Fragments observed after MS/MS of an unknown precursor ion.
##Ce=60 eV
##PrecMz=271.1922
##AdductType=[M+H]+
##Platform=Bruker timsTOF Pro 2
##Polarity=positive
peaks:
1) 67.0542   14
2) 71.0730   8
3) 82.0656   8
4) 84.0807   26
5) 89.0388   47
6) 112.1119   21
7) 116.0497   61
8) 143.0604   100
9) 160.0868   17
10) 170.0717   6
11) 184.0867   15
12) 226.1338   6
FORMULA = C16H22N4
RDBE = 8
GROUPS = tertiary amine, aniline nitrogen, benzene ring, pyrimidine
SMILES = Cc1ccc2ncnc(NC3CCCC3N(C)C)c2c1
